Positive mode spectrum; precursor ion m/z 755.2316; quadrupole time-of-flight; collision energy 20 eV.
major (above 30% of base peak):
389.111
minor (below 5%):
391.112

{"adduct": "[2M+Na]+", "formula": "C18H20F2N2O2S"}
